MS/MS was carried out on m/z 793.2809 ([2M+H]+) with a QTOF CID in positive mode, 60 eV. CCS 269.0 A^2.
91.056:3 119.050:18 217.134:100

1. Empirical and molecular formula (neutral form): C21H21ClN4O2
2. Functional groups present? amide, tertiary amine, benzene ring, piperazine, aryl chloride
3. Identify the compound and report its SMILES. Cc1ccc(C(=O)N2CCN(Cc3nnc(-c4ccccc4Cl)o3)CC2)cc1
4. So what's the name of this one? 1-{[5-(2-chlorophenyl)-1,3,4-oxadiazol-2-yl]methyl}-4-(4-methylbenzoyl)piperazine
